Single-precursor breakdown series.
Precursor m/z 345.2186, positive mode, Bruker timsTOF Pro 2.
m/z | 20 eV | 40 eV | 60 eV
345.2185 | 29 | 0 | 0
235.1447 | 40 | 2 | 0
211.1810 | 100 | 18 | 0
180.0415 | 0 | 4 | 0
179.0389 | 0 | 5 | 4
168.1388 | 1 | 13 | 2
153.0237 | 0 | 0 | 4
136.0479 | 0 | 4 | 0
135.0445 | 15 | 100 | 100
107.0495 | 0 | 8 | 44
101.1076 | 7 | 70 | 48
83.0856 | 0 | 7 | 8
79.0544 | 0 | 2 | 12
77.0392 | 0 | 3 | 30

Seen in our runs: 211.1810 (C12H23N2O+) tops the low-energy scan, 135.0445 (C8H7O2+) tops the high-energy scan.
Q: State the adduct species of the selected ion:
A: [M+H]+
Q: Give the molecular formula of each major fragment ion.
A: 235.1447 C13H19N2O2+, 211.1810 C12H23N2O+, 168.1388 C10H18NO+, 135.0445 C8H7O2+, 107.0495 C7H7O+, 101.1076 C5H13N2+, 79.0544 C6H7+, 77.0392 C6H5+
Q: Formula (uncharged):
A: C20H28N2O3
Q: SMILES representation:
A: C1(CC(=O)N2CCCN(C(=O)c3cc(C)ccc3O)CC2)CCCC1
